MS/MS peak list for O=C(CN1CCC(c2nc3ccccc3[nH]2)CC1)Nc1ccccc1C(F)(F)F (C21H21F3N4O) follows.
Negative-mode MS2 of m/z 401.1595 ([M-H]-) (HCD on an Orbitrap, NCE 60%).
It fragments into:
30-100%: 160.037, 212.118 | 5-30%: 140.031, 143.061, 157.076, 169.076, 171.055, 200.118 | 0-5%: 117.045, 120.025, 156.069, 157.053, 158.048, 183.079, 184.087
